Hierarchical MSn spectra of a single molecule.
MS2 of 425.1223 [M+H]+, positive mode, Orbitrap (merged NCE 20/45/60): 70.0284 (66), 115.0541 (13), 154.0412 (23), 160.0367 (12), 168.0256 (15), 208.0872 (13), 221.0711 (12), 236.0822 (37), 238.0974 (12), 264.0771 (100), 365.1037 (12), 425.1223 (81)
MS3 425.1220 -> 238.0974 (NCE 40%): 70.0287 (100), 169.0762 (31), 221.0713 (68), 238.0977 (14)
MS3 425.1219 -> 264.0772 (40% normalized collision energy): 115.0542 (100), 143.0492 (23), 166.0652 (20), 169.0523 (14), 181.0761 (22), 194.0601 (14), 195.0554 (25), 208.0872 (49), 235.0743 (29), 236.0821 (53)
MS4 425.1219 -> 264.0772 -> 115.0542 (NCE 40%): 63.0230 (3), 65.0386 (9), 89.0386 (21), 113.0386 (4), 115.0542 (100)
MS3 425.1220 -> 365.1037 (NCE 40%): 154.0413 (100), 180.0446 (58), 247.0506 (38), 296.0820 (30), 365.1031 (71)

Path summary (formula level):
C22H16F3N4O2+ -(C8H4F3NO)-> C14H12N3O+
C22H16F3N4O2+ -(C7H6F3N)-> C15H10N3O2+ -(C6H3N3O2)-> C9H7+
C22H16F3N4O2+ -(F3H3)-> C22H13N4O2+
1. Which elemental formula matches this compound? C22H15F3N4O2
2. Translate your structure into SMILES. Nc1nccc(Oc2ccc3c(C(=O)Nc4cccc(C(F)(F)F)c4)cccc3c2)n1
